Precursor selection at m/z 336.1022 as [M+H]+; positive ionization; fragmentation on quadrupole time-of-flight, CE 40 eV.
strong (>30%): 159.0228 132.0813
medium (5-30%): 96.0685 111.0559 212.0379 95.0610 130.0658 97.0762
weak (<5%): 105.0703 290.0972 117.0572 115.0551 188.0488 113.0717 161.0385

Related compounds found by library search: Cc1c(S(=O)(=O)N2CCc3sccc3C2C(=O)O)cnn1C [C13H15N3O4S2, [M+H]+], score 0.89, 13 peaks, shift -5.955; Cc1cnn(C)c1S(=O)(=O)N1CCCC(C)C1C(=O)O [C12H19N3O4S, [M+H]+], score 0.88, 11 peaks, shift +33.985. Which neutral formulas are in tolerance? C14H15FN5O2P (+0.5 ppm), C17H19Cl2N3 (-2.0 ppm), C15H17N3O4S (+2.8 ppm), C13H19FNO6P (+4.5 ppm), C9H17ClF3N5O3 (-6.8 ppm); 78 CHNOPSFCl formulas within 10 ppm. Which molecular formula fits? C15H17N3O4S. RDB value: 9. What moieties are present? carboxylic acid; sulfonamide; benzene ring; pyrazole. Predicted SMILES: OC(=O)C1c2ccccc2CCN1S(=O)(=O)c1cnn(C)c1C. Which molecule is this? 2-[(1,5-dimethyl-1H-pyrazol-4-yl)sulfonyl]-1,2,3,4-tetrahydroisoquinoline-1-carboxylic acid.
